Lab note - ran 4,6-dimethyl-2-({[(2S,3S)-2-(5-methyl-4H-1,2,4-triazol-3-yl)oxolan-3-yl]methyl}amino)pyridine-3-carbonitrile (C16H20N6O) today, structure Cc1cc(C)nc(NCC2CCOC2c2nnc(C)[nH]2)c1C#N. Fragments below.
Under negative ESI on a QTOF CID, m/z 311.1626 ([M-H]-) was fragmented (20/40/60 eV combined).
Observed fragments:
LOW ABUNDANCE, ≤ 5 %: 65.016 [C3HN2-]; 104.051 [C7H6N-] | LESS ABUNDANT, 5–30 %: 122.072 [C6H8N3-]; 152.083 [C7H10N3O-] | ABUNDANT, > 30 %: 146.072 [C8H8N3-]; 311.163 [C16H19N6O-]
CCS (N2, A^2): 179.7
